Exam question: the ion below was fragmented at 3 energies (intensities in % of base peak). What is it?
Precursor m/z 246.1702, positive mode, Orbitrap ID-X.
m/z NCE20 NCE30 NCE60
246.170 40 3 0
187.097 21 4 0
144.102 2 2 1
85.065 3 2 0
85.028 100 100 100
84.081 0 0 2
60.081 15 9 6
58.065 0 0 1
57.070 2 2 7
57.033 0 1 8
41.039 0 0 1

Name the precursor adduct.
[M]+
Suggest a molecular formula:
C12H24NO4+
Putative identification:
Valerylcarnitine
SMILES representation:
CCCCC(=O)OC(CC(=O)O)C[N+](C)(C)C
